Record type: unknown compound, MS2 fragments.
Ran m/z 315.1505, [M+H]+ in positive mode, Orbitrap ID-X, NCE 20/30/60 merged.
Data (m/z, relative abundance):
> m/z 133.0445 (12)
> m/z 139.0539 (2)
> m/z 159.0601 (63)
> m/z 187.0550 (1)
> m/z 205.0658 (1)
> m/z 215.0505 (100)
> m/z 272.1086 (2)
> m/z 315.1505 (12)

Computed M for [M+H]+: 315.1505 - 1.0073 = 314.1432
Accurate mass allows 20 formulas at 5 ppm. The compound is C18H19FN2O2 (+0.5 ppm, 10 rings plus double bonds).
Fragment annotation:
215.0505 C13H8FO2+, loss of C5H12N2
159.0601 C11H8F+, loss of C7H12N2O2
Identified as O=C(c1ccc(Oc2ccc(F)cc2)cc1)N1CCCNCC1 (molecular formula C18H19FN2O2).
